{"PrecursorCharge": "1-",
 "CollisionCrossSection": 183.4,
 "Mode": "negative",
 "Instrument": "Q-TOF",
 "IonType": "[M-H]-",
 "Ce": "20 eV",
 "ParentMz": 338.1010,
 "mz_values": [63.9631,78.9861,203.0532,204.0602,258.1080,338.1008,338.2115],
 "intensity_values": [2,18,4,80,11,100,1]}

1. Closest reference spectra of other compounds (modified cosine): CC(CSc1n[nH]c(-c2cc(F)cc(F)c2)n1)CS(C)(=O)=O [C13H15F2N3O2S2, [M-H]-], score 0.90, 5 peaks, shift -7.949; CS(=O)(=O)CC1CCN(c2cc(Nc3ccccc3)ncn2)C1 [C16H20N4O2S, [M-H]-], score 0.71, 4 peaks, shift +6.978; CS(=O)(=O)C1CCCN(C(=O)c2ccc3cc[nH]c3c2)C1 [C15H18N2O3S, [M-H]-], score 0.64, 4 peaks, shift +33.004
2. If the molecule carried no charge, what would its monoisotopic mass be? 339.1075
3. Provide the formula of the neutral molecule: C15H21N3O2S2
4. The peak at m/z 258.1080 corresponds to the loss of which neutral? CH4O2S
5. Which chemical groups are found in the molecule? sulfone; thioether; benzene ring
6. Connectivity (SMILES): CCc1ccc(-c2nnc(SCC(C)CS(C)(=O)=O)[nH]2)cc1
